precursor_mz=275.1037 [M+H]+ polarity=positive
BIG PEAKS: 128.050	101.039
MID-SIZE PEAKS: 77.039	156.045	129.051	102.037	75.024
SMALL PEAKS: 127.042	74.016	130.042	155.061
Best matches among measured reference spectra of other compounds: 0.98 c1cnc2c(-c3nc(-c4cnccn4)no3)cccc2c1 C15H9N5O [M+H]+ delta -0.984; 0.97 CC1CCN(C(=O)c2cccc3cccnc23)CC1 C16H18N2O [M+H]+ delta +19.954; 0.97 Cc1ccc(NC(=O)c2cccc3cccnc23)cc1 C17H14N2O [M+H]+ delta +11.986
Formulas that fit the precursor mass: C11H21ClF2OS (-2.0 ppm), C12H19O5P (-2.1 ppm), C14H14N2O4 (+3.9 ppm), C10H18F3O3P (+6.8 ppm), C14H15ClN4 (-7.7 ppm); 32 CHNOPSFCl formulas within 10 ppm
What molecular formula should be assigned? C14H14N2O4
Degrees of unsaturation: 9
2D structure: CC(O)C(NC(=O)c1cccc2cccnc12)C(=O)O
Instrument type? Bruker timsTOF Pro 2
CE: 60 eV
